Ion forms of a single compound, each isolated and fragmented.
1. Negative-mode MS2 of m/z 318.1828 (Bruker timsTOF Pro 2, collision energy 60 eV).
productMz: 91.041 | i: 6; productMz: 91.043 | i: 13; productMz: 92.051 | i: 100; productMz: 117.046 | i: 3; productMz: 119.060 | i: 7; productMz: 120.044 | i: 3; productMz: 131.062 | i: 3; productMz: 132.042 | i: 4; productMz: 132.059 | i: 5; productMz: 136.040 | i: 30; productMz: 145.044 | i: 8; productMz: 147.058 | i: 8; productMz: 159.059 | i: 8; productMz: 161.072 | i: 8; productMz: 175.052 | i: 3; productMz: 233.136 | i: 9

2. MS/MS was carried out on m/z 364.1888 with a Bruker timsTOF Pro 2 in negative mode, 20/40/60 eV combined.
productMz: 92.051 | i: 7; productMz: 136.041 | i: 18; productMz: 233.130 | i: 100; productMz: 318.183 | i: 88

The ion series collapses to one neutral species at 319.1901 from 318.1828 as [M-H]-; 319.1906 from 364.1888 as [M+HCOO]-.
- Predicted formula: C17H25N3O3
- Can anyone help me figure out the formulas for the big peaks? from the [M-H]- precursor, 161.072 C9H9N2O-, 159.059 C9H7N2O-, 147.058 C8H7N2O-, 92.051 C6H6N-, 91.043 C6H5N-
- Proposed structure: c1ccc(NC(=O)NC(C)C)cc1C(=O)N1CCOCC1(C)C
- What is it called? 1-[3-(3,3-dimethylmorpholine-4-carbonyl)phenyl]-3-(propan-2-yl)urea
